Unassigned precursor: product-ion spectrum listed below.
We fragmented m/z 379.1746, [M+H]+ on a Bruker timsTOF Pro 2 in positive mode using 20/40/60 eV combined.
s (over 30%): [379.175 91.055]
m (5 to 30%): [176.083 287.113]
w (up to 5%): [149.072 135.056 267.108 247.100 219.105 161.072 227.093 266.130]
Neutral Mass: 378.1667
Diagnostic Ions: 91.055 = benzyl/tropylium
Formula: C19H21F3N4O
Groups: tertiary amine, aniline nitrogen, benzene ring, furan, pyrimidine, trifluoromethyl
Smiles: Cc1oc2nc(CN(CCC(F)(F)F)Cc3ccccc3)nc(N)c2c1C
